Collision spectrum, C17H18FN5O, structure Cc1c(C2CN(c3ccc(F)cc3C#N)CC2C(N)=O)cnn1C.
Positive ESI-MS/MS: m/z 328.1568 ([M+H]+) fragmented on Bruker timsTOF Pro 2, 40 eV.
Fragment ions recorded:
- abundant (>30%): 109.076	135.092	149.051	163.087	257.120
- less abundant (5-30%): 147.092	148.064	187.067
CCS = 253.6
